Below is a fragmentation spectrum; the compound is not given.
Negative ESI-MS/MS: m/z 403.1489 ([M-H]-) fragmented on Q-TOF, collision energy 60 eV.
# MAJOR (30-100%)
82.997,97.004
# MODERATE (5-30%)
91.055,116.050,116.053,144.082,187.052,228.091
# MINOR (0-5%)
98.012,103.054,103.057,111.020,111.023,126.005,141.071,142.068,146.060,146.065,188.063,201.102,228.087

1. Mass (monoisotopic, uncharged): 404.1558
2. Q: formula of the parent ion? C24H23N2O2S-
3. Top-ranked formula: C24H24N2O2S
4. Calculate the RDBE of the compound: 14
5. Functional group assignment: amide; benzene ring; thiophene
6. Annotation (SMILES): O=C(NC(Cc1ccccc1)C(=O)NC1CCCc2ccccc21)c1cccs1
